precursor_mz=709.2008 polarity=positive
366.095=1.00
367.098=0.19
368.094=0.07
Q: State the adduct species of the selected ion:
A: [2M+Na]+
Q: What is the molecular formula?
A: C16H19F2NO3S
Q: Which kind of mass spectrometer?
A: Bruker timsTOF Pro 2
Q: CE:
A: 40 eV
Q: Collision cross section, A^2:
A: 258.9
